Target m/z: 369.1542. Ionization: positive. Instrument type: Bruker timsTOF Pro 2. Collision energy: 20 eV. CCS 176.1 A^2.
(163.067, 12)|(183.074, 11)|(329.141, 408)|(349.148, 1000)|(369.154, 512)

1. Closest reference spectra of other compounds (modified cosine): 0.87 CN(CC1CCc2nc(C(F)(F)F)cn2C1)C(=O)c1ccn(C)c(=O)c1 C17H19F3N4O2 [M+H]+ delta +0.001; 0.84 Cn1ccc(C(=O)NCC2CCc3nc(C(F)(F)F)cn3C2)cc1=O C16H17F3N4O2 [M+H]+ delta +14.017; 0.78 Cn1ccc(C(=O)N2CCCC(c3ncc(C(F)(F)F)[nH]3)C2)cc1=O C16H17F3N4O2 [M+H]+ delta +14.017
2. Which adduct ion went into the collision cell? [M+H]+
3. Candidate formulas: C19H23ClF2N2O (+0.6 ppm), C17H19F3N4O2 (+2.5 ppm), C16H30Cl2N2OS (+3.6 ppm), C23H17FN4 (+8.7 ppm), C16H25N4O2PS (+9.1 ppm); 88 CHNOPSFCl formulas within 10 ppm
4. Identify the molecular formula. C17H19F3N4O2
5. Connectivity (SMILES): Cc1cc(C(=O)N(C)CC2CCc3nc(C(F)(F)F)cn3C2)cc(O)n1
